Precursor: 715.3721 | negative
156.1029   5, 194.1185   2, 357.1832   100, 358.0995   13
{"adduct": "[2M-H]-", "formula": "C20H26N2O4", "fragments": "357.1832 C20H25N2O4-; 156.1029 C8H14NO2-", "name": "3-[1-(1-benzyl-5-oxopyrrolidine-3-carbonyl)piperidin-3-yl]propanoic acid", "smiles": "O=C(O)CCC1CCCN(C(=O)C2CC(=O)N(Cc3ccccc3)C2)C1", "instrument": "Bruker timsTOF Pro 2", "collision_energy": "20/40/60 eV combined", "ccs": "260.7"}
